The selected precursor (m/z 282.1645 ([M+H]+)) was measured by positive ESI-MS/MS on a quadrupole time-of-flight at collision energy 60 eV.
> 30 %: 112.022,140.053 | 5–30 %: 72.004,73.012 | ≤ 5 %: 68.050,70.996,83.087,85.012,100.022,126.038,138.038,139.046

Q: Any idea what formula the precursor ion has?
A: C14H24N3OS+
Q: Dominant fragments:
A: 140.053 C7H10NS+, 112.022 C5H6NS+, 68.050 C4H6N+
Q: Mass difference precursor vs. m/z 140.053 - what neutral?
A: C7H14N2O
Q: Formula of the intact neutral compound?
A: C14H23N3OS
Q: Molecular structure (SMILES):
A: Cc1csc(CCCNC(=O)NC2CCCC2C)n1
